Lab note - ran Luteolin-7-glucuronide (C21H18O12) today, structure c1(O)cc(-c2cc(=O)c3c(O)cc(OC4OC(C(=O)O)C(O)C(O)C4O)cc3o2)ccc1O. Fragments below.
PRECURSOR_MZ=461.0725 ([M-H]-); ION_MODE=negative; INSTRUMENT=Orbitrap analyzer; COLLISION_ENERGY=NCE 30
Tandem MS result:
59.0134	21
85.0291	26
113.0240	55
285.0388	999
